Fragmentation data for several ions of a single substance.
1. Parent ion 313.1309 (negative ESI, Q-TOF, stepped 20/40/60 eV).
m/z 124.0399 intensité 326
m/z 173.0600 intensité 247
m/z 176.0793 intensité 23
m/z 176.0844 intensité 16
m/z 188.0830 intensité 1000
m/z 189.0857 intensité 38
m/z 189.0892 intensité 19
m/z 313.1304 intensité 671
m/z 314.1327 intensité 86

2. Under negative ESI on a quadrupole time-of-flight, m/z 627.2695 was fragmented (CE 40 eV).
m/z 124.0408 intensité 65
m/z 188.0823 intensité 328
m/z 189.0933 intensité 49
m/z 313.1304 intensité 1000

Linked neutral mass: 314.1382 from 313.1309 as [M-H]-; 314.1384 from 627.2695 as [2M-H]-
Formula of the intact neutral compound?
C16H18N4O3
What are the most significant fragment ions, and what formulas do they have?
from the [M-H]- precursor, 188.0830 C10H10N3O-, 124.0399 C6H6NO2-
Annotation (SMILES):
Cc1nc2c(c(C)c1CNC(=O)Cc1ccco1)c(=O)[nH]n2C
